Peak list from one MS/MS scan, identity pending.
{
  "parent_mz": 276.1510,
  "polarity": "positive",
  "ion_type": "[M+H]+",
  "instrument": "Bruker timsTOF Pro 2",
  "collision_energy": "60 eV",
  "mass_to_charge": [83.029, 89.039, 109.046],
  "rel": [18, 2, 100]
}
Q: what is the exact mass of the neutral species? 275.1434. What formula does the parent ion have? C15H19FN3O+. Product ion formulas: 109.046 C7H6F+. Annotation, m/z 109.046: C7H6F+. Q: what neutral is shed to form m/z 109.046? C8H13N3O. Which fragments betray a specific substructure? 109.046 = fluorobenzyl. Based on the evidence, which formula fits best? C15H18FN3O. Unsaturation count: 8. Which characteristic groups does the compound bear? tertiary amine; benzene ring; aryl fluoride. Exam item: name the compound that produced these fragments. (cyclopropylmethyl)[(4-fluorophenyl)methyl][(5-methyl-1,3,4-oxadiazol-2-yl)methyl]amine. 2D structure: Cc1nnc(CN(Cc2ccc(F)cc2)CC2CC2)o1.
